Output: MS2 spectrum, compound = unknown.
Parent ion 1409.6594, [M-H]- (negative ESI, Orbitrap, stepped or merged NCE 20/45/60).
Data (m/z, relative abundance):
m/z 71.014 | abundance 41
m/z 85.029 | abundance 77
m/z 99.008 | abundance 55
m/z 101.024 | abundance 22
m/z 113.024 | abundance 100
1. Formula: C66H106O32
2. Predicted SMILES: CC1OC(OC2C(C)OC(OC3C(OC(=O)C45CCC(C)(C)CC4C4=CCC6C7(C)CCC(OC8OC(C(=O)O)C(O)C(O)C8OC8OC(CO)C(O)C(OC9OC(C)C(O)C(O)C9O)C8O)C(C)(CO)C7CCC6(C)C4(C)CC5)OC(CO)C(O)C3O)C(O)C2O)C(O)C(O)C1O
